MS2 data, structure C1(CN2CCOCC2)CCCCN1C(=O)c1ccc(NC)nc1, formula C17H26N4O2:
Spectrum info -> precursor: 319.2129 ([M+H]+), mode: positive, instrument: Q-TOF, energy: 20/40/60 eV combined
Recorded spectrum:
319.214; 13 [C17H27N4O2+] / 232.145; 100 [C13H18N3O+] / 135.056; 39 [C7H7N2O+] / 107.061; 3 [C6H7N2+] / 80.050; 5 [C5H6N+]
CCS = 178.2
